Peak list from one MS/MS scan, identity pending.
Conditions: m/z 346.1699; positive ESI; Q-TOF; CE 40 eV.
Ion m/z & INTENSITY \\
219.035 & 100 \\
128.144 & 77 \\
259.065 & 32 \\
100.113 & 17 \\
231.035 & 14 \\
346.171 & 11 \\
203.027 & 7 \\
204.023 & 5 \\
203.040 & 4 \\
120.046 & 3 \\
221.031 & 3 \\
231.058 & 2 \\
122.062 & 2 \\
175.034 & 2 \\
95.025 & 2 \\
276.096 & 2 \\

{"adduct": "[M+H]+", "formula": "C17H23N5OS", "smiles": "CC(C)(C)CN(CCCO)c1ccc2nnc(-c3ccsc3)n2n1"}
